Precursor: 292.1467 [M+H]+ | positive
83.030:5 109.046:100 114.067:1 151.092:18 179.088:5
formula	C15H18FN3O2
diagnostic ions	109.046 = fluorobenzyl
smiles	c1(CCC(C)C(=O)NCc2nc(C)no2)ccccc1F
name	4-(2-fluorophenyl)-2-methyl-N-[(3-methyl-1,2,4-oxadiazol-5-yl)methyl]butanamide
instrument	Bruker timsTOF Pro 2
collision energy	stepped 20/40/60 eV
